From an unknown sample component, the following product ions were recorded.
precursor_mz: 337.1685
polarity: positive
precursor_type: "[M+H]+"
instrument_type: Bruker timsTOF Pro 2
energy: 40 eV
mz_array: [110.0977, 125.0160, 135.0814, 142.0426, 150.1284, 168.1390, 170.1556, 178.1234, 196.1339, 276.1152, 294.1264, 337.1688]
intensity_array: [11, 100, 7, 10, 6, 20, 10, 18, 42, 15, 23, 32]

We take [M+H]+, so the intact neutral weighs 337.1685 - 1.0073 = 336.1612 Da.
Elemental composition C18H25ClN2O2 (+2.3 ppm, RDBE 7), picked from 45 formulas within 10 ppm.
Fragments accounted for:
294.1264 C16H21ClNO2+, loss of C2H5N
196.1339 C11H18NO2+, loss of C7H8ClN
178.1234 C11H16NO+, loss of C7H10ClNO
168.1390 C10H18NO+, loss of C8H8ClNO
125.0160 C7H6Cl+, loss of C11H20N2O2; chlorobenzyl
Observed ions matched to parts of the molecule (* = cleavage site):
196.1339 *C(=O)C1CCOC1C1CCN(C)CC1
168.1390 *C1CCOC1C1CCN(C)CC1
125.0160 *Cc1ccccc1Cl
In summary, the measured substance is CN1CCC(C2OCCC2C(=O)NCc2ccccc2Cl)CC1, of composition C18H25ClN2O2.
